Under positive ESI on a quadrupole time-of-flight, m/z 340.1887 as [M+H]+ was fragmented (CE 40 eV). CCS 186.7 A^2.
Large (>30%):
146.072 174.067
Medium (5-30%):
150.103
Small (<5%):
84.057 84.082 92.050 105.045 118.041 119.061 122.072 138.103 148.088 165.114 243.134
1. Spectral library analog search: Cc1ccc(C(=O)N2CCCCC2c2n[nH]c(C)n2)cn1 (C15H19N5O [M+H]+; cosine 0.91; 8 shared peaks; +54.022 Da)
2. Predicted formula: C17H21N7O
3. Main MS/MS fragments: 174.067 C9H8N3O+, 150.103 C8H12N3+, 146.072 C8H8N3+
4. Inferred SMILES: Cc1cc(C(=O)N2CCCCC2c2n[nH]c(C)n2)c2cnn(C)c2n1
5. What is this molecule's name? 1-{1,6-dimethyl-1H-pyrazolo[3,4-b]pyridine-4-carbonyl}-2-(5-methyl-1H-1,2,4-triazol-3-yl)piperidine
